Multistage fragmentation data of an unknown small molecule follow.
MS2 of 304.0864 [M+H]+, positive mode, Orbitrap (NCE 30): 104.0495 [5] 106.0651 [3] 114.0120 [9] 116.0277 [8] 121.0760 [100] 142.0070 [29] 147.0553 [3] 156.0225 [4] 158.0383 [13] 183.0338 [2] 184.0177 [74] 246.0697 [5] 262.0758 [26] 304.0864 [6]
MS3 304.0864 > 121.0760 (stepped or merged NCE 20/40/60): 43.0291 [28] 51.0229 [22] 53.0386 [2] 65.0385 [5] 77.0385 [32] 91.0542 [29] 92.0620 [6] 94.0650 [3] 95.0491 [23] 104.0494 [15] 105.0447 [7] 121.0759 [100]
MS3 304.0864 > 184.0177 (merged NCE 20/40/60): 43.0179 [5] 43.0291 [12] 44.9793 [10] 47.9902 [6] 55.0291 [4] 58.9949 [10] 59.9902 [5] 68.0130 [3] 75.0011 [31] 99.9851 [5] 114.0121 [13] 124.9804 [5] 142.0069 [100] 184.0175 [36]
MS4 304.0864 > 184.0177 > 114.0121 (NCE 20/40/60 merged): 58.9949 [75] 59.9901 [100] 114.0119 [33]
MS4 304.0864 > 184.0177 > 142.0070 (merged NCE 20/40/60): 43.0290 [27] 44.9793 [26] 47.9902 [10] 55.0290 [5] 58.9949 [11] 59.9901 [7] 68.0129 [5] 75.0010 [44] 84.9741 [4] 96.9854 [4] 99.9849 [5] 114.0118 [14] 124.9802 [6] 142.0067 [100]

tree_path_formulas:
C13H14N5O2S+ -(C6H5N3O2S)-> C7H9N2+
C13H14N5O2S+ -(C7H8N2)-> C6H6N3O2S+ -(C3H2O2)-> C3H4N3S+
C13H14N5O2S+ -(C7H8N2)-> C6H6N3O2S+ -(C2H2O)-> C4H4N3OS+
FORMULA: C13H13N5O2S
SMILES: CC(=O)Nc1nnc(CC(=O)NN=Cc2ccccc2)s1
